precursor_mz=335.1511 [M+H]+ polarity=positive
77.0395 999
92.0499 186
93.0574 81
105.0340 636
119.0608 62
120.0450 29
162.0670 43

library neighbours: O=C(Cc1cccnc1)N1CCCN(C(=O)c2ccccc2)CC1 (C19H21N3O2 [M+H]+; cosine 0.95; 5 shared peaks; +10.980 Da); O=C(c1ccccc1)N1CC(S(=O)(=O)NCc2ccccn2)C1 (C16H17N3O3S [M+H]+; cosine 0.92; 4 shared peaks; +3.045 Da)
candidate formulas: C19H18N4O2 (+2.5 ppm), C13H25F3O4S (+3.8 ppm), C14H19ClN8 (+5.1 ppm); 57 CHNOPSFCl formulas within 10 ppm
formula: C19H18N4O2
fragments: 105.0340 C7H5O+; 92.0499 C6H6N+; 77.0395 C6H5+
groups: amide, benzene ring, pyridine
smiles: Cc1ccc(-c2nc(C3(NC(=O)c4ccccc4)CCC3)no2)cn1
instrument: Bruker timsTOF Pro 2
collision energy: 60 eV
ccs: 183.0
